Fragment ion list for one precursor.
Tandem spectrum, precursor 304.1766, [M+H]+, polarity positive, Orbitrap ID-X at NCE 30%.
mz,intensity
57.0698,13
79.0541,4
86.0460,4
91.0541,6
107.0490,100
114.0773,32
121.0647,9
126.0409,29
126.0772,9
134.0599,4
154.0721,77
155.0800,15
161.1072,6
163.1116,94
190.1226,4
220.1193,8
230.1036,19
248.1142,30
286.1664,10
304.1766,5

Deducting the [M+H]+ adduct from the precursor gives 304.1766 - 1.0073 = 303.1693 Da.
At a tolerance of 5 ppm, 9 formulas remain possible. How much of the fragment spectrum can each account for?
C15H21N5O2 -0.7 ppm, 100%
C10H22ClN9 +2.2 ppm, 41%
C12H22FN5O3 -4.4 ppm, 85%
Top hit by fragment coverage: C15H21N5O2 [-0.7 ppm, RDBE 8]
Product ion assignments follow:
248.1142 C11H14N5O2+, loss of C4H8
230.1036 C11H12N5O+, loss of C4H10O
163.1116 C11H15O+, loss of C4H7N5O
154.0721 C5H8N5O+, loss of C10H14O
126.0409 C3H4N5O+, loss of C12H18O
114.0773 C3H8N5+, loss of C12H14O2
107.0490 C7H7O+, loss of C8H15N5O
Substructure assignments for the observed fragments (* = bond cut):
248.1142 *c1ccc(OCC(=O)Nc2nnn(CC)n2)cc1
163.1116 *COc1ccc(C(C)CC)cc1
154.0721 *CC(=O)Nc1nnn(CC)n1
114.0773 *Nc1nnn(CC)n1
Solution: 2-[4-(butan-2-yl)phenoxy]-N-(2-ethyl-2H-tetrazol-5-yl)acetamide (C15H21N5O2), SMILES C(C)(CC)c1ccc(OCC(=O)Nc2nnn(CC)n2)cc1.
